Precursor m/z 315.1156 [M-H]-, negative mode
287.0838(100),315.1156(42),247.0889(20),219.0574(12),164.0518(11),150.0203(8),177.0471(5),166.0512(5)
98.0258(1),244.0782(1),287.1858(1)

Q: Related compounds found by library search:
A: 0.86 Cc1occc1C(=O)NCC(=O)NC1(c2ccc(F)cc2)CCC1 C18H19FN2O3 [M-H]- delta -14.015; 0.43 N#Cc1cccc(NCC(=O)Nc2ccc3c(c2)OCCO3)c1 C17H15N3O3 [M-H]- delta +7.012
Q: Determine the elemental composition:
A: C17H17FN2O3
Q: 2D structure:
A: O=C(CNC(=O)c1ccco1)NC1(c2ccc(F)cc2)CCC1
Q: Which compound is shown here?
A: N-[1-(4-fluorophenyl)cyclobutyl]-2-[(furan-2-yl)formamido]acetamide
Q: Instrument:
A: Bruker timsTOF Pro 2
Q: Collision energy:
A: 20 eV
Q: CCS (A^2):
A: 176.0
